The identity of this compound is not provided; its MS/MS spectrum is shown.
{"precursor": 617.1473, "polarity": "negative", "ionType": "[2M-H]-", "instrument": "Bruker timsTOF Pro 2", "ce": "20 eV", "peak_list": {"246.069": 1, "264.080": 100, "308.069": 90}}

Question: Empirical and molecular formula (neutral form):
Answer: C15H16ClNO4
Question: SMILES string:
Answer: c1cc(Cl)ccc1C(NC(=O)C1CC2CCC1O2)C(=O)O
